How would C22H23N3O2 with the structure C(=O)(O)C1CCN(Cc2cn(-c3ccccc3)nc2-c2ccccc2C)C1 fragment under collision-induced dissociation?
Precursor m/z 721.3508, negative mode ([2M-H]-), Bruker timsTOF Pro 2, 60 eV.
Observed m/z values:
145.0760, 2 (C9H9N2-)
199.1251, 8
233.1074, 3 (C16H13N2-)
360.1723, 100 (C22H22N3O2-)
